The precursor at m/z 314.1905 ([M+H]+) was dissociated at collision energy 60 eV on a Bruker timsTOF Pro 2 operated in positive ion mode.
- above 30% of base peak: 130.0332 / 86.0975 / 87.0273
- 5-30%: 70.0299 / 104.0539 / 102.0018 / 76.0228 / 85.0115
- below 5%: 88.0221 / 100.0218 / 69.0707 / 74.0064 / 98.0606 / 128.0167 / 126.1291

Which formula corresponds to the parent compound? C15H27N3O2S. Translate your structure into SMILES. C1CSCCN1C(=O)C(=O)NCC(C)(C)N1CCCCC1. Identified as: N-[2-methyl-2-(piperidin-1-yl)propyl]-2-oxo-2-(thiomorpholin-4-yl)acetamide.
